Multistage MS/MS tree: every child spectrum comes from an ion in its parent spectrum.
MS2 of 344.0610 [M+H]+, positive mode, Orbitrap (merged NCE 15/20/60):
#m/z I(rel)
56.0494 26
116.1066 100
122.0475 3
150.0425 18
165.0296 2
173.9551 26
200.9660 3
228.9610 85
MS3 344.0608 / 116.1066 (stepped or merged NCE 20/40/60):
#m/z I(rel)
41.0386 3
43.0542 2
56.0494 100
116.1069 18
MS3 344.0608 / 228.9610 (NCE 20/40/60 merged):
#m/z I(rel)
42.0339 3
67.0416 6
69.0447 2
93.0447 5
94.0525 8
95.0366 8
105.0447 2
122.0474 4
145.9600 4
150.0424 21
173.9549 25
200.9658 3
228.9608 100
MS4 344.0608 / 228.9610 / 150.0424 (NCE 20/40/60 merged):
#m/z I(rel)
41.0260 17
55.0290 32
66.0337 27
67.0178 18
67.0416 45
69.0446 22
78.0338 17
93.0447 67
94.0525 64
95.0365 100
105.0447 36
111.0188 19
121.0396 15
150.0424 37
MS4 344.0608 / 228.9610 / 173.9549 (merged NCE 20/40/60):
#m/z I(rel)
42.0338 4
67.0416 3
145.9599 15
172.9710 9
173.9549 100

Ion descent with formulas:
C13H19BrN3O3+, minus C7H5BrN2O2 gives C6H14NO+
C13H19BrN3O3+, minus C6H13NO gives C7H6BrN2O2+, minus Br gives C7H6N2O2+
C13H19BrN3O3+, minus C6H13NO gives C7H6BrN2O2+, minus C2HNO gives C5H5BrNO+
Q: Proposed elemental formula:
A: C13H18BrN3O3
Q: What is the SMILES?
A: CC(C)OC1CN(C(=O)Nc2cn(C)cc(Br)c2=O)C1
